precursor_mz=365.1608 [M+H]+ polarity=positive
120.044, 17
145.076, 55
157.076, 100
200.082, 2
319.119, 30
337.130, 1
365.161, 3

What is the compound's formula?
C20H20N4O3
Neutral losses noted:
C2H6O (ethanol) to 319.119
Groups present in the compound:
ester; urea; benzene ring; pyrazole
Structure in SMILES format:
CCOC(=O)c1ccc(NC(=O)NCc2ccc(-n3cccn3)cc2)cc1
Instrument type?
Orbitrap ID-X
Which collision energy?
20% (normalized)
